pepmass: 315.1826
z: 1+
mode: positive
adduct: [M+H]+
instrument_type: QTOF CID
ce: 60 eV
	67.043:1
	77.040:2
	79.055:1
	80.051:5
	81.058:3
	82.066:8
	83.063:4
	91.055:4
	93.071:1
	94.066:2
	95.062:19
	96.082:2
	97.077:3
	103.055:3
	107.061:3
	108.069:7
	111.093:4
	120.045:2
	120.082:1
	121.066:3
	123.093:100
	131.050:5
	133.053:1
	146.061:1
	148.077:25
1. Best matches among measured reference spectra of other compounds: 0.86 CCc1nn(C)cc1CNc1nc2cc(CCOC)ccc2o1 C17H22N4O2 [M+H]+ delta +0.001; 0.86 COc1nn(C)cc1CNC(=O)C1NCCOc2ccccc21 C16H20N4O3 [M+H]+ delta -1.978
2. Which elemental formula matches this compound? C17H22N4O2
3. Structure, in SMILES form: CCc1nn(C)cc1CNC(=O)C1NCCOc2ccccc21
